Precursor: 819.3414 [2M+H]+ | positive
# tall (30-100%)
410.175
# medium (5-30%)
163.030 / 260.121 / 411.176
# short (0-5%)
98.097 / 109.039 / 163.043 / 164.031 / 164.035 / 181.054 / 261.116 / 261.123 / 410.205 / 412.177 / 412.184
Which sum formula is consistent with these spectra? C20H20FN7O2. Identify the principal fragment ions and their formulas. 163.030 C8H4FN2O+. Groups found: amide, benzene ring, imidazole, pyrazole, aryl fluoride. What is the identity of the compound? 6-fluoro-4-{2-[5-(1-methyl-1H-pyrazol-4-yl)-1,2,4-oxadiazol-3-yl]azepane-1-carbonyl}-1H-1,3-benzodiazole. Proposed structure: Cn1cc(-c2nc(C3CCCCCN3C(=O)c3cc(F)cc4[nH]cnc34)no2)cn1. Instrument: Bruker timsTOF Pro 2. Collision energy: stepped 20/40/60 eV. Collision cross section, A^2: 278.5.
